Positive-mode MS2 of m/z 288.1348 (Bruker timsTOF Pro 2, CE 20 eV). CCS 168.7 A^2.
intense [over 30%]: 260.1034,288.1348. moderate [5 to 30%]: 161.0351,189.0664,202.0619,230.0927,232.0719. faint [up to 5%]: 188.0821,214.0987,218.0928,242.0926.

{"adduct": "[M+H]+", "formula": "C15H17N3O3", "rdbe": "9", "groups": "amide, benzene ring, imidazole", "smiles": "CCOc1nc2cc(C(=O)N3CCC34COC4)ccc2[nH]1"}
